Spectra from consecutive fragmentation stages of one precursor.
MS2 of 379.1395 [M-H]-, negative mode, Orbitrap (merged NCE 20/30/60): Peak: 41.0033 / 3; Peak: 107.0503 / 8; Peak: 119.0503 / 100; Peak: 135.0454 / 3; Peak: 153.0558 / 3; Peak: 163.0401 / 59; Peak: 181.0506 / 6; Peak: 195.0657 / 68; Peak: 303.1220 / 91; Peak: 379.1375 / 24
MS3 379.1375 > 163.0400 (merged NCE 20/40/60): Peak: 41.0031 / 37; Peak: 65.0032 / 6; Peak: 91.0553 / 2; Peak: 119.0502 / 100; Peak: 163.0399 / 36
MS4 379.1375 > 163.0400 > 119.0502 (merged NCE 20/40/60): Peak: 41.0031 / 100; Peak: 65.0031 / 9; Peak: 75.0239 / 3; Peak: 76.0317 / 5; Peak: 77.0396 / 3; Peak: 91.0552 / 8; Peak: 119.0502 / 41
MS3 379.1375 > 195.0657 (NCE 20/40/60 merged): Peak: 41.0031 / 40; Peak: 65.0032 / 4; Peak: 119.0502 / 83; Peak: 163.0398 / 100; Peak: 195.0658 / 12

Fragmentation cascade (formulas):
C19H23O8- -(C10H16O5)-> C9H7O3- -(CO2)-> C8H7O-
C19H23O8- -(C9H12O4)-> C10H11O4-
formula: C19H24O8
smiles: COC(=O)c1c(C)cc(O)c(C)c1OC1C(=O)C(C)=C(O)C(O)C1(C)OC
name: methyl 2-(4,5-dihydroxy-6-methoxy-3,6-dimethyl-2-oxocyclohex-3-en-1-yl)oxy-4-hydroxy-3,6-dimethylbenzoate
reported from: Penicillium roseopurpureum
